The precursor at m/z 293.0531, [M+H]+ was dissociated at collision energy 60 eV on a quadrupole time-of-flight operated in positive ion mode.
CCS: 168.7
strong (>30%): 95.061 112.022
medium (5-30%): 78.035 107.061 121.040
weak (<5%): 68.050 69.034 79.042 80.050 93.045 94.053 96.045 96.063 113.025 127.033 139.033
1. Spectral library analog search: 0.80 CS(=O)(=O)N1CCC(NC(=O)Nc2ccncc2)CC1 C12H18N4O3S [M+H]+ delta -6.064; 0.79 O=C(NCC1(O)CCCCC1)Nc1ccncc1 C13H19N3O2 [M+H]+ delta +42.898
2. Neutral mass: 292.0453
3. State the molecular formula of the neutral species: C12H12N4OS2
4. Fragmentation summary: 121.040 C6H5N2O+; 107.061 C6H7N2+; 95.061 C5H7N2+; 94.053 C5H6N2+; 78.035 C5H4N+
5. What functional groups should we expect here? amide; thioether; pyridine
6. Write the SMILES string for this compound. O=C(CSc1nnc(C2CC2)s1)Nc1ccncc1
